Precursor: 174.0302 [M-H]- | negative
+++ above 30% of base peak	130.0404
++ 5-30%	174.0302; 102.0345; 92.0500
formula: C8H5N3O2
fragments: 130.0404 C7H4N3-
smiles: O=C(O)c1nnc2ccccc2n1
name: 1,2,4-Benzotriazine-3-carboxylic acid
instrument: Orbitrap ID-X
collision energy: NCE 15%
